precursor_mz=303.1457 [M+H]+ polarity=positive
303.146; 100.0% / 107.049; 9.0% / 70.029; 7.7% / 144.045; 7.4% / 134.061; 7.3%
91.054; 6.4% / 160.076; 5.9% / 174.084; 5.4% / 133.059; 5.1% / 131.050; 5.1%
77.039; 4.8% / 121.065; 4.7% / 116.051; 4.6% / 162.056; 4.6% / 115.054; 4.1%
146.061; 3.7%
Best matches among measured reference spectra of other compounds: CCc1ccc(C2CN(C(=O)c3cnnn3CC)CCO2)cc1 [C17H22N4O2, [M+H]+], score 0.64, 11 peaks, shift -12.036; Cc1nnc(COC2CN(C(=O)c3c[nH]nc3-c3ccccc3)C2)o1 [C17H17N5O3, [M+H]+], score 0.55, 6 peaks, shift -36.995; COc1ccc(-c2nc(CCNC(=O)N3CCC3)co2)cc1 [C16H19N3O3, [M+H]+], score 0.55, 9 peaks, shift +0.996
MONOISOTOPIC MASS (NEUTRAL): 302.1379
Which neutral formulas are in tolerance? C15H18N4O3 (+1.8 ppm), C12H22ClF3N2O (+3.8 ppm), C13H15FN8 (-6.4 ppm), C7H23ClN8OS (-6.6 ppm), C10H24F2N4S2 (-8.7 ppm); 33 CHNOPSFCl formulas within 10 ppm
Suggest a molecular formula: C15H18N4O3
Diagnostic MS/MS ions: 91.054 = benzyl/tropylium, 77.039 = phenyl
Putative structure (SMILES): CCn1nncc1C(=O)N1CCOC(c2cccc(O)c2)C1
Which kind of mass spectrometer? Bruker timsTOF Pro 2
Collision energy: stepped 20/40/60 eV
Collision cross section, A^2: 170.2
